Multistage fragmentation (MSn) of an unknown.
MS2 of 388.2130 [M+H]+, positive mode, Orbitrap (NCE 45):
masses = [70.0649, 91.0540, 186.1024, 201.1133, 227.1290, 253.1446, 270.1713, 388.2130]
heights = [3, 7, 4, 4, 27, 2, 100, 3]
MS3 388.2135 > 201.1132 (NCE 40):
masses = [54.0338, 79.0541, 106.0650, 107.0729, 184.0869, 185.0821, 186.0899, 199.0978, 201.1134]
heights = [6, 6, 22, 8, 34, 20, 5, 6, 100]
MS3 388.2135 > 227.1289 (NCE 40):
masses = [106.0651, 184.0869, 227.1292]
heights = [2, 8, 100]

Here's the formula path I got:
C23H26N5O+ -(C12H13NO)-> C11H13N4+
C23H26N5O+ -(C10H11NO)-> C13H15N4+
- Chemical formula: C23H25N5O
- Structure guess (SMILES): Cc1ccc(Nc2ccc(N3CCN(C(=O)Cc4ccccc4)CC3)nn2)cc1
